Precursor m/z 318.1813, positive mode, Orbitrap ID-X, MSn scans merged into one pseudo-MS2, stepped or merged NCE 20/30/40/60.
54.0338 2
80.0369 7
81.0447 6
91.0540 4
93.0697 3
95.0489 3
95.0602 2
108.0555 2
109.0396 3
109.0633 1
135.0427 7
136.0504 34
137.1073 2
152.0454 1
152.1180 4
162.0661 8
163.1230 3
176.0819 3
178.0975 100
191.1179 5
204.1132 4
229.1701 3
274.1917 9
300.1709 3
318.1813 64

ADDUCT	[M+H]+
NEUTRAL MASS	317.1739
FORMULA	C17H23N3O3
FRAGMENTS	274.1917 C16H24N3O+; 178.0975 C9H12N3O+; 162.0661 C8H8N3O+; 136.0504 C6H6N3O+; 135.0427 C6H5N3O+
SMILES	CC(C)Cc1ncc(NC(=O)C2(C(=O)O)CC3(CCC3)C2)cn1
